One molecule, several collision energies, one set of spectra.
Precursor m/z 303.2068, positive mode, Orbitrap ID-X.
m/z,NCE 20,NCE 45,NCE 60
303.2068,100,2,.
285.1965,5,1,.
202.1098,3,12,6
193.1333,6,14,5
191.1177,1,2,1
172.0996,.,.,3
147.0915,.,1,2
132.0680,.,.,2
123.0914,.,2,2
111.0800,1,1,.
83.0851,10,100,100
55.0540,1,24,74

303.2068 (C18H27N2O2+) rules the low-energy spectrum, and 83.0851 (C6H11+) rules the high-energy one.
adduct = [M+H]+
fragments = 202.1098 C12H14N2O+, 193.1333 C11H17N2O+, 83.0851 C6H11+, 55.0540 C4H7+
formula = C18H26N2O2
smiles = Cc1ccc(N2CCOCC2)c(NC(=O)C2CCCCC2)c1
